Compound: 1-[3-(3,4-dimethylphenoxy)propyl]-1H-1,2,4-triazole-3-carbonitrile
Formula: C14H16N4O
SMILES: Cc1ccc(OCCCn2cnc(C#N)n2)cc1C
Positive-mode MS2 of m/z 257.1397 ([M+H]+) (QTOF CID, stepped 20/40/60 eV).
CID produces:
    77.0395(17)
    79.0548(8)
    91.0550(7)
    103.0550(7)
    105.0705(27)
    107.0868(8)
    115.0539(4)
    121.0647(3)
    135.0672(100)
    135.0811(31)
    163.1121(17)
